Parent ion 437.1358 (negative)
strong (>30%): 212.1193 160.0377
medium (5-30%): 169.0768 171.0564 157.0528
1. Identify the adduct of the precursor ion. [M+Cl]-
2. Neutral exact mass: 402.1667
3. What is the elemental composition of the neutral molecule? C21H21F3N4O
4. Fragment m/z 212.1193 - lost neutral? C8H7ClF3NO
5. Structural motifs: amide, tertiary amine, benzene ring, piperidine, imidazole, trifluoromethyl
6. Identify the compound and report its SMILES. C(=O)(CN1CCC(c2nc3ccccc3[nH]2)CC1)Nc1ccccc1C(F)(F)F
7. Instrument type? Orbitrap ID-X
8. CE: 60% (normalized)
